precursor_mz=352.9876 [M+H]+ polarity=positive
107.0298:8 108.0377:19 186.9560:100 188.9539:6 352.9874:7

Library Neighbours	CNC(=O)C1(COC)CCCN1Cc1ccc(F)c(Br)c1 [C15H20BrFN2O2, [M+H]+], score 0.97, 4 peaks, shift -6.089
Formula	C13H10BrFN4S
Fragments	186.9560 C7H5BrF+, 108.0377 C7H5F+, 107.0298 C7H4F+
Rdbe	10
Smiles	c1c(CSc2ncnc3c2cnn3C)ccc(F)c1Br
Instrument	Bruker timsTOF Pro 2
Collision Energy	stepped 20/40/60 eV
Ccs	167.4
